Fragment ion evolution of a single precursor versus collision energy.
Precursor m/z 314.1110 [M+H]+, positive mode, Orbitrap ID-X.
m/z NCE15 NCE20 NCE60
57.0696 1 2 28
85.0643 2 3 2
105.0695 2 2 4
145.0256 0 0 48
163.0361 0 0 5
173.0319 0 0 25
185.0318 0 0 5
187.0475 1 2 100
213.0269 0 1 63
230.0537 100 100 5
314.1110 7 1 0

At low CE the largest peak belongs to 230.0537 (C9H7F3N3O+); by high CE, 187.0475 (C8H6F3N2+) is largest.
1. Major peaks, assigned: 230.0537 C9H7F3N3O+; 213.0269 C9H4F3N2O+; 187.0475 C8H6F3N2+; 145.0256 C7H4F3+; 57.0696 C4H9+
2. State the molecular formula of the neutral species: C14H14F3N3O2
3. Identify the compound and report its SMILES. CCCCC(=O)Nc1nnc(-c2ccc(C(F)(F)F)cc2)o1
